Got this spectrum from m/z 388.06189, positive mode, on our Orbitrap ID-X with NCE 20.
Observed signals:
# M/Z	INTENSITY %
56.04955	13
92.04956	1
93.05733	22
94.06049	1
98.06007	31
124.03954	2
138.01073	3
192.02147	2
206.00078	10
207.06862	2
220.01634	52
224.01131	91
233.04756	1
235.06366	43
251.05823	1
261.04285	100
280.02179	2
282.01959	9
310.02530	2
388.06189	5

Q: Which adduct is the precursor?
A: [M+H]+
Q: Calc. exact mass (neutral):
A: 387.0541
Q: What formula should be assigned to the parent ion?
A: C19H16Cl2N3O2+
Q: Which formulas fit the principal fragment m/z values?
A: 261.04285 C13H10ClN2O2+; 235.06366 C12H12ClN2O+; 93.05733 C6H7N+; 56.04955 C3H6N+
Q: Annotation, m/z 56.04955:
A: C3H6N+
Q: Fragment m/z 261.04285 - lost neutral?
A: C6H6ClN
Q: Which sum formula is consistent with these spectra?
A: C19H15Cl2N3O2
Q: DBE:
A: 13
Q: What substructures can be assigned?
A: amide, aniline nitrogen, benzene ring, aryl chloride
Q: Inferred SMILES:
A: Cc1cc(C(=CNc2ccc(Cl)cc2)C(=O)Nc2ccc(Cl)cc2)on1
Q: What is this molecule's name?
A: CCMI
